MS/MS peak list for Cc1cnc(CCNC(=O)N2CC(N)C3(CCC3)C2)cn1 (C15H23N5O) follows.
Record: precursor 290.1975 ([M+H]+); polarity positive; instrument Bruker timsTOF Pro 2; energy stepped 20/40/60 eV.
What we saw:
- (77.040,5) [C6H5+]
- (79.055,3) [C6H7+]
- (81.071,10) [C6H9+]
- (85.041,7) [C3H5N2O+]
- (91.055,5) [C7H7+]
- (93.048,3)
- (93.071,6) [C7H9+]
- (110.097,34) [C7H12N+]
- (121.077,42) [C7H9N2+]
- (127.124,100) [C7H15N2+]
- (164.083,46) [C8H10N3O+]
- (290.199,9) [C15H24N5O+]
